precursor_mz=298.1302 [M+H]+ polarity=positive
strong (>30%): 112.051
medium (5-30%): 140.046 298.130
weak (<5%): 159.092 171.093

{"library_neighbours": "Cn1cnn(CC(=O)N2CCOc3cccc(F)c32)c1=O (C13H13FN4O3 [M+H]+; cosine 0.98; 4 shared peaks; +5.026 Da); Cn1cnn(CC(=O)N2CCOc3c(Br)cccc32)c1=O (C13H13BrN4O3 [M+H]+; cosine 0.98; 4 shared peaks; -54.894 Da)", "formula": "C15H15N5O2", "fragments": "140.046 C5H6N3O2+; 112.051 C4H6N3O+", "rdbe": "11", "groups": "amide; nitrile; benzene ring", "smiles": "Cn1cnn(CC(=O)N(c2ccc(C#N)cc2)C2CC2)c1=O", "instrument": "Bruker timsTOF Pro 2", "collision_energy": "20 eV", "ccs": "172.0"}
